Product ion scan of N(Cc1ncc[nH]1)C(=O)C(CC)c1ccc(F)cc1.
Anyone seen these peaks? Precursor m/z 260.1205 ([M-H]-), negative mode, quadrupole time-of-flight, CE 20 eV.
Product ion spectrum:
-----
96.055 / 6
96.057 / 32
180.083 / 100
260.120 / 30
-----
